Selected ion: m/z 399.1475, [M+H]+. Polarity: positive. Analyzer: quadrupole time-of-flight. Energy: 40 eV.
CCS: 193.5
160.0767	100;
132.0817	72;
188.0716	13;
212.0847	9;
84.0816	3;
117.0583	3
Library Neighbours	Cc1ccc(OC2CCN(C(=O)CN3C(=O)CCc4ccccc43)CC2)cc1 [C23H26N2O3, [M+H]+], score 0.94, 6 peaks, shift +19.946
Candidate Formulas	C14H23N8O2PS (0.0 ppm), C22H23ClN2O3 (+1.3 ppm), C14H24ClF5N2O3 (+1.7 ppm), C23H18N4O3 (+5.9 ppm), C15H27F5O2S2 (+7.4 ppm); 151 CHNOPSFCl formulas within 10 ppm
Formula	C22H23ClN2O3
Fragments	212.0847 C11H15ClNO+, 188.0716 C11H10NO2+, 160.0767 C10H10NO+, 132.0817 C9H10N+
Smiles	O=C(CN1C(=O)CCc2ccccc21)N1CCC(Oc2ccccc2Cl)CC1
Name	1-{2-[4-(2-chlorophenoxy)piperidin-1-yl]-2-oxoethyl}-1,2,3,4-tetrahydroquinolin-2-one
